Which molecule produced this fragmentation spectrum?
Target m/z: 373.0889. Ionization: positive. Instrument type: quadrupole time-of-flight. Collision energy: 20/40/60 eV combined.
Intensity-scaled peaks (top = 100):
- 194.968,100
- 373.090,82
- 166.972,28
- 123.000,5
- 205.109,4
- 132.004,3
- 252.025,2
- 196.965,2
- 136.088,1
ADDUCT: [M+H]+
NEUTRAL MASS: 372.0812
PRECURSOR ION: C18H18ClN4OS+
FORMULA: C18H17ClN4OS
RDBE: 12
SMILES: c1(Cl)c(C(=O)N2CCCN(c3cccnn3)CC2)sc2ccccc12
